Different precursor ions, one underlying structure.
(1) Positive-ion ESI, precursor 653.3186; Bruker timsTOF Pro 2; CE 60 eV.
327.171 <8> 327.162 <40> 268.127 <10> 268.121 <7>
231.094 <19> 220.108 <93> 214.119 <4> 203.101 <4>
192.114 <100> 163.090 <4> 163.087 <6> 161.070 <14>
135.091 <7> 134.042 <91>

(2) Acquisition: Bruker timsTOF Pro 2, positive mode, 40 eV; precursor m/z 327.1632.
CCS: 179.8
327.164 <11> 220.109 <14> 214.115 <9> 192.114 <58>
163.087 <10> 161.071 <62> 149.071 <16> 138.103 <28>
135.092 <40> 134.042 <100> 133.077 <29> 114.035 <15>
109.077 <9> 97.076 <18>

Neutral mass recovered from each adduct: 326.1557 from 653.3186 as [2M+H]+; 326.1559 from 327.1632 as [M+H]+.
{"formula": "C15H20F2N4O2", "fragments": "from the [2M+H]+ precursor, 231.094 C10H13F2N2O2+, 220.108 C11H14N3O2+, 135.091 C8H11N2+", "smiles": "c1(C)c(C2C(C(=O)N3CCC(F)(F)C3)CC(=O)N2C)cnn1C"}
